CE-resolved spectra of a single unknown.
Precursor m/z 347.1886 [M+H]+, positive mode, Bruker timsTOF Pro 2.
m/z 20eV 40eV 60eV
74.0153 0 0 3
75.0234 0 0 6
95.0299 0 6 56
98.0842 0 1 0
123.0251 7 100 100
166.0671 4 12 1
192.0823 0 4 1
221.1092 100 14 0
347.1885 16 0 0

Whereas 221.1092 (C12H14FN2O+) is the most intense fragment under gentle conditions, 123.0251 (C7H4FO+) prevails under harsh ones.
Q: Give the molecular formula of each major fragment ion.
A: 221.1092 C12H14FN2O+; 166.0671 C9H9FNO+; 123.0251 C7H4FO+; 95.0299 C6H4F+
Q: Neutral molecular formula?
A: C18H23FN4O2
Q: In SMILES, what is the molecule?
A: CC(C)(C)c1nc(CN2CCN(C(=O)c3ccc(F)cc3)CC2)no1
